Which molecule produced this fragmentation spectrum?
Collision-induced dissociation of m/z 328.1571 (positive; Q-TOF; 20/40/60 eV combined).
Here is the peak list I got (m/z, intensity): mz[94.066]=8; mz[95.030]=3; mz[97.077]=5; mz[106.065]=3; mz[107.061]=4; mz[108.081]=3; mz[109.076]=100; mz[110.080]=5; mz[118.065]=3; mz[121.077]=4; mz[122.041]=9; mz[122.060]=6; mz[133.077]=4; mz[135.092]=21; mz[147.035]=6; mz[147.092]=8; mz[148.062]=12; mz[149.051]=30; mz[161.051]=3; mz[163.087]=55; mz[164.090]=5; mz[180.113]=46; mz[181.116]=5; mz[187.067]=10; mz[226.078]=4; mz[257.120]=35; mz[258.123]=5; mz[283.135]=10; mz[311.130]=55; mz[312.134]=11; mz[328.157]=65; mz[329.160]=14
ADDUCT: [M+H]+
FORMULA: C17H18FN5O
SMILES: c1cc(N2CC(C(N)=O)C(c3cnn(C)c3C)C2)c(C#N)cc1F
